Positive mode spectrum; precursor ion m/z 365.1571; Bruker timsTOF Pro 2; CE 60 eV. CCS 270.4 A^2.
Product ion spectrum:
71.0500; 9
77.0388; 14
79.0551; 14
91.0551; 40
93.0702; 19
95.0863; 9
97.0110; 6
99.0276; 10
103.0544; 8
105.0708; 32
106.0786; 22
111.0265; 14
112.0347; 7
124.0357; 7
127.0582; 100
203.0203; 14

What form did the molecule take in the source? [M+NH4]+. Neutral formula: C15H25NO4S2. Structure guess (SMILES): CC(COC1CCOC1)NS(=O)(=O)c1ccc(C(C)(C)C)s1.
